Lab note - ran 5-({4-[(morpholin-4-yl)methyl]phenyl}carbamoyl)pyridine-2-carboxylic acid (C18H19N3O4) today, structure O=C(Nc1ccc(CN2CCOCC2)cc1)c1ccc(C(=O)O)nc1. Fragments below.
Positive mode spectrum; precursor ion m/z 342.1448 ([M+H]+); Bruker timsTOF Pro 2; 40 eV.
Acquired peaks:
Tall (over 30%): [106.029 [C6H4NO+]	150.019 [C7H4NO3+]	183.092 [C12H11N2+]]
Medium (5 to 30%): [78.034 [C5H4N+]	107.050	122.024 [C6H4NO2+]	209.073 [C13H9N2O+]	211.087 [C13H11N2O+]]
CCS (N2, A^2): 179.5
